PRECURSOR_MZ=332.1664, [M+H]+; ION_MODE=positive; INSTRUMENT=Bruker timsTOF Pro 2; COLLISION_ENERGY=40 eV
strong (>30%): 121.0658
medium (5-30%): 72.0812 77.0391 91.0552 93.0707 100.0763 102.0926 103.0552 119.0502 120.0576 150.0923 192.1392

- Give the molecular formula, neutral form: C19H22FNO3
- What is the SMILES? CN(CCc1ccccc1O)C(=O)C(C)(C)Oc1ccc(F)cc1
